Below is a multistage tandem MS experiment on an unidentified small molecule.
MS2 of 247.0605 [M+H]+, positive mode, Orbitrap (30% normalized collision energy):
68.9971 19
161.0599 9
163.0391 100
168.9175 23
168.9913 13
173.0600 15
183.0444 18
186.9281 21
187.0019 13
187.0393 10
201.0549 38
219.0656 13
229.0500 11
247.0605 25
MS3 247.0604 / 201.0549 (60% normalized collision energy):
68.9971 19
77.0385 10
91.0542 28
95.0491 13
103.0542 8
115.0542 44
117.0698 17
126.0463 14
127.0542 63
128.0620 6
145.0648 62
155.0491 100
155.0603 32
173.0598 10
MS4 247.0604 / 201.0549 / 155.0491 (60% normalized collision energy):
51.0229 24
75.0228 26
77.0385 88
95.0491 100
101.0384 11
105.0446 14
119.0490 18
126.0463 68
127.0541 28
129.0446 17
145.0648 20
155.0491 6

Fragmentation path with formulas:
C13H11O5+, minus CH2O2 gives C12H9O3+, minus CH2O2 gives C11H7O+
Q: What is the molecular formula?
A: C13H10O5
Q: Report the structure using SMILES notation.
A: O=c1cc(O)cc(C=Cc2ccc(O)c(O)c2)o1
Q: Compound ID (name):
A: hispidin
